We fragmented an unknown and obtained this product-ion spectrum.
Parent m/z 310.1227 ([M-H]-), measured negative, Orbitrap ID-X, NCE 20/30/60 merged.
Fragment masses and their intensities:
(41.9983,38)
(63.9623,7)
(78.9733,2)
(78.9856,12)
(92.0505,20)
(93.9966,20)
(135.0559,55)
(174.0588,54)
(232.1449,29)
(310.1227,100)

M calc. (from [M-H]-): 310.1227 + 1.0073 = 311.1300 Da
17 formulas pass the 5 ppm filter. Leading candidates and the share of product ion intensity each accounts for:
C14H21N3O3S -1.2 ppm, 100%
C15H14FN7 +1.6 ppm, 31%
C12H15F2N7O -2.1 ppm, 70%
C8H22N7O2PS +2.1 ppm, 88%
C11H22FN3O4S -4.9 ppm, 65%
Since C14H21N3O3S explains more fragment intensity than any rival, it was chosen (-1.2 ppm, RDBE 6).
Annotated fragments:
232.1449 C13H18N3O-, loss of CH2O2S
174.0588 C7H12NO2S-, loss of C7H8N2O
135.0559 C7H7N2O-, loss of C7H13NO2S
93.9966 CH4NO2S-, loss of C13H16N2O
92.0505 C6H6N-, loss of C8H14N2O3S
78.9856 CH3O2S-, loss of C13H17N3O
41.9983 CNO-, loss of C13H20N2O2S; cyanate
Substructure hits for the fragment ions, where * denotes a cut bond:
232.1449 *N1CCC(CNC(=O)c2cccnc2C)CC1
174.0588 *CC1CCN(S(C)(=O)=O)CC1
135.0559 *NC(=O)c1cccnc1C
93.9966 *N(*)S(C)(=O)=O
Annotation: Cc1ncccc1C(=O)NCC1CCN(S(C)(=O)=O)CC1, C14H21N3O3S
